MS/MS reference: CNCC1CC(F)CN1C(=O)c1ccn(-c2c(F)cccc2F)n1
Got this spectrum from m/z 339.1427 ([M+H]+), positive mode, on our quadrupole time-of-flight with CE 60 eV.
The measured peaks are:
<pre>
102.0721  2 C5H9FN+
113.0202  13 C6H3F2+
125.0207  2
139.0235  22
152.0314  23
159.0362  5
178.0344  2
179.0421  44 C9H5F2N2+
207.0369  100 C10H5F2N2O+
</pre>
CCS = 178.8
